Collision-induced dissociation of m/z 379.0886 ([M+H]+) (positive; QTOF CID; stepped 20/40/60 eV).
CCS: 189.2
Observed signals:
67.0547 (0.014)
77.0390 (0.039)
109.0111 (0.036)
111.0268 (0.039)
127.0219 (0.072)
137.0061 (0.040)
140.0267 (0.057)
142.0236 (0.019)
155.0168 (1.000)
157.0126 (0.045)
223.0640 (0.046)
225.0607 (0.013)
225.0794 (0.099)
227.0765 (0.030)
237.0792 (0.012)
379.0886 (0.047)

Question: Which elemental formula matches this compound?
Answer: C18H19ClN2O3S
Question: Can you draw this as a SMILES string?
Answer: Cc1sc(C(=O)O)cc1CN(C)C1CCN(c2ccccc2Cl)C1=O
